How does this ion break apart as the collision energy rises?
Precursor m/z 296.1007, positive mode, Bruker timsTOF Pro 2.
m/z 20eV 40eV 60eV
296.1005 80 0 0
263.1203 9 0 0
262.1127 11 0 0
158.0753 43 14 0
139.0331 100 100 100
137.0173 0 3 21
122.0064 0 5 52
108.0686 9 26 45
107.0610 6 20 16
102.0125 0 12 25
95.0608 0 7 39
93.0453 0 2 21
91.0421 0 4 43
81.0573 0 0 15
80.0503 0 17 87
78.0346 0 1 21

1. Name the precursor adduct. [M+H]+
2. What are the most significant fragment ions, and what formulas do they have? 158.0753 C6H12N3S+, 139.0331 C6H7N2S+, 137.0173 C6H5N2S+, 122.0064 C6H4NS+, 108.0686 C6H8N2+, 107.0610 C6H7N2+, 102.0125 C2H4N3S+, 95.0608 C5H7N2+
3. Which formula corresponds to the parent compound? C12H17N5S2
4. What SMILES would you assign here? s1c(NCC(C)C)nnc1SCc1cccc(N)n1
